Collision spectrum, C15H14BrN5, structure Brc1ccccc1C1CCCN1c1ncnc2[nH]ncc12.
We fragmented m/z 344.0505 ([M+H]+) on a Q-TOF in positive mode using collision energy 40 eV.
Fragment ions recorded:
minor, up to 5%: [120.0430 / 159.0663 / 160.0630]
intermediate, 5 to 30%: [115.0549 / 128.0624 / 136.0625 / 148.0621 / 149.0696 / 175.0857 / 344.0510]
dominant, over 30%: [129.0704 / 130.0780]
